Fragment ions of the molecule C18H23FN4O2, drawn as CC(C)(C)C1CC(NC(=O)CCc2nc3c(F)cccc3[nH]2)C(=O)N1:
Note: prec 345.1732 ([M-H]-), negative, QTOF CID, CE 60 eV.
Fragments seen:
(135.0370,14)
(141.0453,5)
(148.0446,21)
(149.0531,3)
(155.1199,14)
(159.0370,2)
(161.0525,100)
(163.0674,2)
(186.0471,3)
(188.0630,5)
(189.0477,15)
